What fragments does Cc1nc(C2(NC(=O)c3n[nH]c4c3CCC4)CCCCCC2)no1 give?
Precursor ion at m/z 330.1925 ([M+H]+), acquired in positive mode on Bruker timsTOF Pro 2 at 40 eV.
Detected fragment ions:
**large [>30%]** 135.0561
**medium [5-30%]** 95.0860, 137.1081
**small [<5%]** 93.0705, 112.1131, 120.0813, 152.0822
CCS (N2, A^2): 180.9
